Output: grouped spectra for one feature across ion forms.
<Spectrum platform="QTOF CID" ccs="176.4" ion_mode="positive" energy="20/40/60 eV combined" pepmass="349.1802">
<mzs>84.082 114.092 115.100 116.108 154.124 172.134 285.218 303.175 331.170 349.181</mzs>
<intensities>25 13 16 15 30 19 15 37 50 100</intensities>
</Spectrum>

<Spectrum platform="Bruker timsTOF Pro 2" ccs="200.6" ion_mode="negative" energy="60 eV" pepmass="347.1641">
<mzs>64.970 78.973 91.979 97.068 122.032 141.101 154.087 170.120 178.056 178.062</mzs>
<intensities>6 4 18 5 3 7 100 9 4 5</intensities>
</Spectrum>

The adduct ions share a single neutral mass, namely 348.1729 from 349.1802 as [M+H]+, 348.1714 from 347.1641 as [M-H]-.
1. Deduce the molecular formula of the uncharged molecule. C15H28N2O5S
2. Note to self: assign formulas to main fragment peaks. from the [M-H]- precursor, 178.056 C6H12NO3S-, 170.120 C9H16NO2-, 154.087 C8H12NO2-, 78.973 HNO2S-, 64.970 HO2S-
3. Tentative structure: CC1(C)CN(S(=O)(=O)N2CCCC(C(C)(C)C(=O)O)C2)CCO1
